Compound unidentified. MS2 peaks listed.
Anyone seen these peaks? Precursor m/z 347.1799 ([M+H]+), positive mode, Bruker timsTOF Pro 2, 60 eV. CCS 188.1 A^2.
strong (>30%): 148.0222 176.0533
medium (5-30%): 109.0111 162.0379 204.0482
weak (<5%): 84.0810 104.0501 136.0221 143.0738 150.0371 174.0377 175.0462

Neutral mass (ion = [M+H]+): 347.1799 - 1.0073 = 346.1726 Da.
Of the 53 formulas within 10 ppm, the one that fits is C19H26N2O2S (+3.2 ppm, RDBE 8).
Formulas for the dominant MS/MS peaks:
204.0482 C11H10NOS+, loss of C8H17NO
176.0533 C10H10NS+, loss of C9H17NO2
162.0379 C9H8NS+, loss of C10H19NO2
150.0371 C8H8NS+, loss of C11H19NO2
148.0222 C8H6NS+, loss of C11H21NO2
136.0221 C7H6NS+, loss of C12H21NO2
Which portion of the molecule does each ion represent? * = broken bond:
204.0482 *C(=O)CCCc1nc2ccccc2s1
176.0533 *CCCc1nc2ccccc2s1
162.0379 *CCc1nc2ccccc2s1
150.0371 *Cc1nc2ccccc2s1
Identity: 4-(1,3-benzothiazol-2-yl)-1-[4-(propan-2-yloxy)piperidin-1-yl]butan-1-one, C19H26N2O2S, structure CC(C)OC1CCN(C(=O)CCCc2nc3ccccc3s2)CC1.
